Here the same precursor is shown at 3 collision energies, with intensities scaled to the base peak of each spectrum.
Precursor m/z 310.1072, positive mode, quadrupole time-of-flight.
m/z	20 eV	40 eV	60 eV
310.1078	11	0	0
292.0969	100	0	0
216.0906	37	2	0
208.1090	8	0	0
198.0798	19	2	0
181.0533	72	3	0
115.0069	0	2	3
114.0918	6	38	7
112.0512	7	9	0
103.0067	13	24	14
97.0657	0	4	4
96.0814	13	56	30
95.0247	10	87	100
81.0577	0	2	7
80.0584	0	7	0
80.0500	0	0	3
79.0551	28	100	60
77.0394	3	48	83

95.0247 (C4H3N2O+) becomes the base peak at high energy, while 292.0969 (C13H15ClN5O+) holds that role at low energy.
{"adduct": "[M+H]+", "fragments": "292.0969 C13H15ClN5O+, 216.0906 C9H15ClN3O+, 198.0798 C9H13ClN3+, 181.0533 C9H10ClN2+, 114.0918 C6H12NO+, 103.0067 C3H4ClN2+, 96.0814 C6H10N+, 95.0247 C4H3N2O+", "formula": "C13H16ClN5O2", "smiles": "O=C(NC1CC(Cn2cc(Cl)cn2)CC1O)c1cn[nH]c1"}
